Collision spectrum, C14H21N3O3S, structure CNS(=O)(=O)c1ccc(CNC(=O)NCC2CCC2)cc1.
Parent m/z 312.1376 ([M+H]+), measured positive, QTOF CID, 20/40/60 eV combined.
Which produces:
77.039 (I=17) C6H5+
79.054 (I=10) C6H7+
86.097 (I=9) C5H12N+
89.039 (I=10) C7H5+
91.053 (I=7) C7H7+
94.066 (I=6) C6H8N+
106.066 (I=28) C7H8N+
119.071 (I=6)
120.082 (I=100)
122.061 (I=12) C7H8NO+
149.073 (I=7)
165.066 (I=6)
184.044 (I=7) C8H10NO2S+
217.135 (I=13) C13H17N2O+
233.129 (I=41)
312.139 (I=75) C14H22N3O3S+
